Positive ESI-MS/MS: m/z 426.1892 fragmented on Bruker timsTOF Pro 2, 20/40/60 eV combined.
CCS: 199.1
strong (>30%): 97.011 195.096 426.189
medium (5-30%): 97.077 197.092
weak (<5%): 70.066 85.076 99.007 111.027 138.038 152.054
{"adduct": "[M+H]+", "neutral_mass": "425.1807", "precursor_ion": "C20H32N3O3S2+", "fragments": "195.096 C10H15N2S+; 152.054 C8H10NS+; 111.027 C6H7S+; 97.077 C5H9N2+; 97.011 C5H5S+", "formula": "C20H31N3O3S2", "rdbe": "7", "groups": "amide, tertiary amine, piperazine, thiophene", "smiles": "C1CCC(N(C(=O)CN2CCN(Cc3ccsc3)CC2)C2CCS(=O)(=O)C2)C1"}
